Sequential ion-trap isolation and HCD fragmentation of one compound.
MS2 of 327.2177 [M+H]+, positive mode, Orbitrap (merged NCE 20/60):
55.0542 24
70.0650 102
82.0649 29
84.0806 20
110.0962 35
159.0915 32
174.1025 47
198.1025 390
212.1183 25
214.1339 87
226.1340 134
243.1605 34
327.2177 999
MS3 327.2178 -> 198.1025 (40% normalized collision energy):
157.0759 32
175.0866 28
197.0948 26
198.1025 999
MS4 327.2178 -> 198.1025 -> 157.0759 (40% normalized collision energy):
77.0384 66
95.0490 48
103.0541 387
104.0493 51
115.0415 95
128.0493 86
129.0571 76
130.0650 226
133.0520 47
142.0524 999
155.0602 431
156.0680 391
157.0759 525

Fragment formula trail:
C19H27N4O+ -(C7H15NO)-> C12H12N3+ -(C2H3N)-> C10H9N2+
What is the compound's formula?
C19H26N4O
Canonical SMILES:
Cc1cc(C)c2ccc(NC3CCN(C4CCOCC4)C3)nc2n1
